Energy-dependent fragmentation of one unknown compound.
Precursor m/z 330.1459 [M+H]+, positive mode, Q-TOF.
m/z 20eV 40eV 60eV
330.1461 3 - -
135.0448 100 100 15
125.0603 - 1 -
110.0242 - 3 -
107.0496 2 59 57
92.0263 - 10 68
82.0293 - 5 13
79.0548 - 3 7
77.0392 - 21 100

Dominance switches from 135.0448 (C8H7O2+) to 77.0392 (C6H5+) across the collision energy range.
Predicted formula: C17H19N3O4. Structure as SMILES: COc1cccc(C(=O)N2CCN(C(=O)c3conc3C)CC2)c1.
